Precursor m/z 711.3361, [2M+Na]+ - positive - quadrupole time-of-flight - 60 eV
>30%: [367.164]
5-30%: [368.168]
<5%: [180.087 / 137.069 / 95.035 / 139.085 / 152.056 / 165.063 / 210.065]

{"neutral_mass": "344.1736", "formula": "C19H24N2O4", "precursor_ion": "C38H48N4NaO8+", "fragments": "367.164 C19H24N2NaO4+", "smiles": "CCCNC(=O)CNC(=O)COc1ccc2oc3c(c2c1)CCCC3"}
